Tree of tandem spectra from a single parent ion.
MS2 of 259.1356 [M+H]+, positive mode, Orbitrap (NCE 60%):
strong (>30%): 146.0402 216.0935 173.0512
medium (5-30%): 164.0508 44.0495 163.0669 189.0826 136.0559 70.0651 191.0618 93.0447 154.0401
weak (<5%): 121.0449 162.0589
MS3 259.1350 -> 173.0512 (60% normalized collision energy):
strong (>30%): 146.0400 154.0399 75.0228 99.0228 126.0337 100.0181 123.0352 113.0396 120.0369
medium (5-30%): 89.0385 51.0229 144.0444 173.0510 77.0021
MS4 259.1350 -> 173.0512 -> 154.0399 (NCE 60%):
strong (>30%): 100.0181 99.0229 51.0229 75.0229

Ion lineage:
C14H16FN4+ -(C4H10N2)-> C10H6FN2+
Question: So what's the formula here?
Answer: C14H15FN4
Question: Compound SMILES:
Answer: Fc1ccc(-c2cncc(N3CCNCC3)n2)cc1
